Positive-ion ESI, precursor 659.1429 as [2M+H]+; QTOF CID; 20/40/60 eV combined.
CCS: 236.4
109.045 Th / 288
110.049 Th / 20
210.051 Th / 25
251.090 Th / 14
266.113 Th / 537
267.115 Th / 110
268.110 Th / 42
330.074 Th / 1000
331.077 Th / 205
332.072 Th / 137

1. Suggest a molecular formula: C13H16FN3O2S2
2. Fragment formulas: 109.045 C7H6F+
3. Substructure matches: sulfonamide, benzene ring, aryl fluoride
4. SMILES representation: CC(C)(C)c1nnc(NS(=O)(=O)Cc2cccc(F)c2)s1
